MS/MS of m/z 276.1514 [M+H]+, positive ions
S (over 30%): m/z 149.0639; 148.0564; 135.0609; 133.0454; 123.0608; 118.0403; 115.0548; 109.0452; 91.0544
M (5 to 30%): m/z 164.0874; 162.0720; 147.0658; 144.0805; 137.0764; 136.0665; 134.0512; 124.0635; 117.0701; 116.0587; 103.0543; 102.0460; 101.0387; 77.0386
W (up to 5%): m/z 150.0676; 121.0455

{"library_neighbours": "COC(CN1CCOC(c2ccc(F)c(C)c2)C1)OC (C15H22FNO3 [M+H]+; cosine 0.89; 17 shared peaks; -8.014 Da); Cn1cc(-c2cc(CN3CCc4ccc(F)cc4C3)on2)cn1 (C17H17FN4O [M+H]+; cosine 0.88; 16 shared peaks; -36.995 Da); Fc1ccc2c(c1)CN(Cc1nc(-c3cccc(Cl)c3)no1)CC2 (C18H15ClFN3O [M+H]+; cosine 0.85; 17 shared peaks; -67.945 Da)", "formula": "C15H18FN3O", "fragments": "148.0564 C9H7FN+; 135.0609 C9H8F+; 123.0608 C8H8F+; 115.0548 C9H7+; 109.0452 C7H6F+", "groups": "tertiary amine; benzene ring; aryl fluoride", "name": "6-fluoro-2-{[5-(propan-2-yl)-1,2,4-oxadiazol-3-yl]methyl}-1,2,3,4-tetrahydroisoquinoline", "smiles": "CC(C)c1nc(CN2CCc3cc(F)ccc3C2)no1", "instrument": "Bruker timsTOF Pro 2", "collision_energy": "60 eV", "ccs": "166.3"}
